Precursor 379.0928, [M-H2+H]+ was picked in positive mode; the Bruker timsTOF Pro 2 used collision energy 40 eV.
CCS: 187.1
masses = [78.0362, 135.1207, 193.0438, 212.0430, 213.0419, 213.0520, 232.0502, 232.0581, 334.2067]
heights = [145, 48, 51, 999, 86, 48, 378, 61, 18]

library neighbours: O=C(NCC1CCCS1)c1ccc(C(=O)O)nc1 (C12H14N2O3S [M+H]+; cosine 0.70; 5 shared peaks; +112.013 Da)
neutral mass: 380.1009
formula: C16H12F4N6O
smiles: Fc1cnc(N2CCC(c3nc(-c4ccccn4)no3)(C(F)(F)F)C2)cn1
